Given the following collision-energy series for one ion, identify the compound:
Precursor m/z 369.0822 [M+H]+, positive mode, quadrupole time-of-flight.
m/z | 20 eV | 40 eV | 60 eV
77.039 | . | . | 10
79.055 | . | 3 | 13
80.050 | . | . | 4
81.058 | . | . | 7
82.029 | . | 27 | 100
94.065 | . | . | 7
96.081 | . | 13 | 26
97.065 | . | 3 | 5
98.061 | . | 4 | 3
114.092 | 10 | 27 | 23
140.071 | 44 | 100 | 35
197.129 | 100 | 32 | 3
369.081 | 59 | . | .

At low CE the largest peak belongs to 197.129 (C10H17N2O2+); by high CE, 82.029 (C4H4NO+) is largest.
Fragments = 197.129 C10H17N2O2+, 140.071 C7H10NO2+, 114.092 C6H12NO+, 96.081 C6H10N+, 82.029 C4H4NO+, 79.055 C6H7+
Formula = C16H21BrN2O3
Smiles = CC(CNC(=O)N1CC2CCC(C1)O2)Oc1ccccc1Br
